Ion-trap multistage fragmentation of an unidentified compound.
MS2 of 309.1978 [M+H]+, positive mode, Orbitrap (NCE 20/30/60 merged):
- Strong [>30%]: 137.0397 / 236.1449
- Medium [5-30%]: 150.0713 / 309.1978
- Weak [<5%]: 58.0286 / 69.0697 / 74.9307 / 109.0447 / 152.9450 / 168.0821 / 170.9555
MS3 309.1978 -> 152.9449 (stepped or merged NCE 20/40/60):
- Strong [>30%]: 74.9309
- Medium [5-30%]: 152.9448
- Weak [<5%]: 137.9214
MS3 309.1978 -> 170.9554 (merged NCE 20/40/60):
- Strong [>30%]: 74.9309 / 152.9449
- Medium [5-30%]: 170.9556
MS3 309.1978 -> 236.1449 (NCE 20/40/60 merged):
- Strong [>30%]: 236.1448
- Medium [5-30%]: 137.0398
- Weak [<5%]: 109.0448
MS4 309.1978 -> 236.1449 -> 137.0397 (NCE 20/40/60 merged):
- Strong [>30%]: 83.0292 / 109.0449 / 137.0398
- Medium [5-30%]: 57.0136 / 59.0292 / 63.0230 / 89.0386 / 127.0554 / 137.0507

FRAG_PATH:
C17H26FN2O2+ -(C3H7NO)-> C14H19FNO+ -(C6H13N)-> C8H6FO+
{"formula": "C17H25FN2O2", "smiles": "Cc1cc(C(=O)N(C)C(CN2CC(O)C2)C(C)C)ccc1F", "name": "CCR2 antagonist 3"}
